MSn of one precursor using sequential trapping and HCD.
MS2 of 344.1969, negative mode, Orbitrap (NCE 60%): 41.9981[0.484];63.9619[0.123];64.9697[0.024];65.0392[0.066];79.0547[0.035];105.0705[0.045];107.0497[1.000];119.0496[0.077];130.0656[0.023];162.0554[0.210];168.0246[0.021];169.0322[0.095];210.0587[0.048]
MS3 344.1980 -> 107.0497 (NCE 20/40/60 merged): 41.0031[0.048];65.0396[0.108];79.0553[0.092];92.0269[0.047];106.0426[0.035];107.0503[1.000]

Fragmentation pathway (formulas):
C19H26N3O3- -(C12H19N3O2)-> C7H7O-
- Which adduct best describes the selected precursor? [M-H]-
- What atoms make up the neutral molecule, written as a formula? C19H27N3O3
- Structure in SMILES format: c1c(O)cccc1CCNC(=O)N1CCC(C(=O)N2CCCC2)CC1
